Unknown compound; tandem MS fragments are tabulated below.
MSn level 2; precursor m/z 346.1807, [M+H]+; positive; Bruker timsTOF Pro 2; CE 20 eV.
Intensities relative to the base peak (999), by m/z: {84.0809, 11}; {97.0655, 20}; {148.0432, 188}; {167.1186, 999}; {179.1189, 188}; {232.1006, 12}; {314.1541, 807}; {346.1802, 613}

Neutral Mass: 345.1722
Precursor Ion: C15H28N3O4S+
Fragments: 314.1541 C14H24N3O3S+, 179.1189 C10H15N2O+, 167.1186 C9H15N2O+, 148.0432 C5H10NO2S+
Neutral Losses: CH4O (methanol) to 314.1541
Formula: C15H27N3O4S
Rdbe: 4
Groups: methoxy; sulfonamide; pyrazole
Smiles: COC(C)(C)CS(=O)(=O)NCC1CCCOC1c1ccnn1C
Name: 2-methoxy-2-methyl-N-{[(2R,3S)-2-(1-methyl-1H-pyrazol-5-yl)oxan-3-yl]methyl}propane-1-sulfonamide
